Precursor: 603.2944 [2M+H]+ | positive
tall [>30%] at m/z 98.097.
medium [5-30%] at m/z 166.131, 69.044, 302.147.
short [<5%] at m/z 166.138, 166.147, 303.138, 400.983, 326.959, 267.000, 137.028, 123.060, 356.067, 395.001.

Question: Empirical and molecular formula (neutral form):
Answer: C16H19N3O3
Question: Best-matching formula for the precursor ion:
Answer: C32H39N6O6+
Question: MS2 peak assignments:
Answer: 98.097 C6H12N+; 69.044 C3H5N2+
Question: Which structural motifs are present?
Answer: amide; phenol; benzene ring; piperidine; imidazole
Question: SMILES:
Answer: c1cc(O)cc(O)c1C(=O)N1CCC(C)C(n2ccnc2)C1
Question: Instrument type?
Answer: Bruker timsTOF Pro 2
Question: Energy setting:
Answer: 60 eV
Question: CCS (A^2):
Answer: 233.7
